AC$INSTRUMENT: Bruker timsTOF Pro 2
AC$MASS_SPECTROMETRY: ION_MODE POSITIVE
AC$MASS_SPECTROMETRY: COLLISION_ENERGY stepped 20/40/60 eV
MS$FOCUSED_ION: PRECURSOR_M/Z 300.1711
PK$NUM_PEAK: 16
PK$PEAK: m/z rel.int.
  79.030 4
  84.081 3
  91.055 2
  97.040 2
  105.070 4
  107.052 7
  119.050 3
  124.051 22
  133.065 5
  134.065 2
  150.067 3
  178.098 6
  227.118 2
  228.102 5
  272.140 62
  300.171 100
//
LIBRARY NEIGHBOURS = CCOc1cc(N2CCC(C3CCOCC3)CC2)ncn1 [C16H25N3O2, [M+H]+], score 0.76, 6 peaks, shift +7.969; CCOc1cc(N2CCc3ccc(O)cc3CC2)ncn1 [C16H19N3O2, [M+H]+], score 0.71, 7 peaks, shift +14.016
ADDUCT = [M+H]+
FORMULA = C17H21N3O2
PRECURSOR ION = C17H22N3O2+
FRAGMENTS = 272.140 C15H18N3O2+, 178.098 C9H12N3O+, 133.065 C9H9O+, 124.051 C5H6N3O+, 105.070 C8H9+
SMILES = CCOc1cc(N2CCC(c3ccc(O)cc3)CC2)ncn1
